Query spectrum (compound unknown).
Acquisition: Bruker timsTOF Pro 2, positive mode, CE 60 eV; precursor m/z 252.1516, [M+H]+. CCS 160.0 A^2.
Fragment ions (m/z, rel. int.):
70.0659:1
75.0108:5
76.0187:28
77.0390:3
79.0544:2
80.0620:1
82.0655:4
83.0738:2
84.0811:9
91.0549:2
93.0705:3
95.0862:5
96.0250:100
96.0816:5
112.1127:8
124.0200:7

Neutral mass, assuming [M+H]+: 252.1516 - 1.0073 = 251.1443 Da.
Tolerance 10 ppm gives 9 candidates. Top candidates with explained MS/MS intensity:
C10H19F2N3O2 -0.8 ppm, 80%
C15H22ClN +1.0 ppm, 42%
C13H18FN3O +3.7 ppm, 100%
C13H21N3S -5.2 ppm, 46%
C16H17N3 +8.3 ppm, 46%
Fragment-based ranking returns C13H18FN3O; error = +3.7 ppm, RDBE = 6.
Major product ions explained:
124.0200 C6H3FNO+, loss of C7H16N2
112.1127 C7H14N+, loss of C6H5FN2O
96.0816 C6H10N+, loss of C7H9FN2O
96.0250 C5H3FN+, loss of C8H16N2O
95.0862 C7H11+, loss of C6H8FN3O
84.0811 C5H10N+, loss of C8H9FN2O; tetrahydropyridinium (piperidine type)
82.0655 C5H8N+, loss of C8H11FN2O
76.0187 C5H2N+, loss of C8H17FN2O
75.0108 C5HN+, loss of C8H18FN2O
Assign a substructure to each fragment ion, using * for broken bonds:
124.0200 *C(=O)c1cncc(F)c1
96.0816 *CCCC(*)C(C)N
96.0250 *c1cncc(F)c1
82.0655 *C1CCCCN1*
Output: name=1-[1-(5-fluoropyridine-3-carbonyl)piperidin-2-yl]ethan-1-amine; formula=C13H18FN3O; smiles=c1ncc(F)cc1C(=O)N1CCCCC1C(C)N
